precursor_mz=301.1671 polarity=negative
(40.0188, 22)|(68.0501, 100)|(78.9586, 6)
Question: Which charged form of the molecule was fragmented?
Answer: [M-H]-
Question: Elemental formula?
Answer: C16H22N4O2
Question: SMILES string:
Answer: CCn1nncc1C(=O)NC(C)c1ccc(OC(C)C)cc1
Question: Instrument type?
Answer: Orbitrap ID-X
Question: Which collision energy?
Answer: NCE 60%
